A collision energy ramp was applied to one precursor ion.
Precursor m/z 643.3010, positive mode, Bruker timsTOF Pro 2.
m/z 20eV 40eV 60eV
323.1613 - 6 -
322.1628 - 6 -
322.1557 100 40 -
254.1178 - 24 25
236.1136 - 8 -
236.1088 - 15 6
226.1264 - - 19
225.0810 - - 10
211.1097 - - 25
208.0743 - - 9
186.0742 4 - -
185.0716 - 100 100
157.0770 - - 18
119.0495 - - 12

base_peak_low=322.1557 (C19H20N3O2+); base_peak_high=185.0716 (C11H9N2O+)
{"adduct": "[2M+H]+", "formula": "C19H19N3O2", "smiles": "CCOc1ccccc1NC(=O)c1ccc(Cn2cccn2)cc1", "name": "N-(2-ethoxyphenyl)-4-[(1H-pyrazol-1-yl)methyl]benzamide"}
